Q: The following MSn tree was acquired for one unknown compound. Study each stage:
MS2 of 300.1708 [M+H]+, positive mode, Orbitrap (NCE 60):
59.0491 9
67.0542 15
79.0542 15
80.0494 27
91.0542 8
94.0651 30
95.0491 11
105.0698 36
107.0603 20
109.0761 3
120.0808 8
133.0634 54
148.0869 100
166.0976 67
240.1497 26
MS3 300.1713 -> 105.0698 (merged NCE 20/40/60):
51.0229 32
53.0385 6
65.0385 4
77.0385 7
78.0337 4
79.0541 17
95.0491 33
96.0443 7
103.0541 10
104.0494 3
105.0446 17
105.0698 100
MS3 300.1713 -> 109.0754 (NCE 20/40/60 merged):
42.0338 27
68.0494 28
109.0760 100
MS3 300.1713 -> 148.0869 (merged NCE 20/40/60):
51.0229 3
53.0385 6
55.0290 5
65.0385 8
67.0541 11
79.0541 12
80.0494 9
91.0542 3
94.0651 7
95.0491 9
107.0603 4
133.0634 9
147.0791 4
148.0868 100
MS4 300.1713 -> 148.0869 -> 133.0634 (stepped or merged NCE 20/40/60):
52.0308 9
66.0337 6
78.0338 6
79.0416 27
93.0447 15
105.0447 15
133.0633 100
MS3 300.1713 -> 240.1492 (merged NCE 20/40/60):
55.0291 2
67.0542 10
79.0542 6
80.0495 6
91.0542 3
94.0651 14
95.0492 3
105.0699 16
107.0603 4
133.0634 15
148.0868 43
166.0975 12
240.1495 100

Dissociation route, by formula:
C17H22N3O2+ -(C9H13N3O2)-> C8H9+
C17H22N3O2+ -(C9H12O2)-> C8H10N3+ -(CH3)-> C7H7N3+
C17H22N3O2+ -(C2H4O2)-> C15H18N3+
{"formula": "C17H21N3O2", "smiles": "COC(=O)C1CCc2nnc(Cc3ccccc3C)n2CC1"}
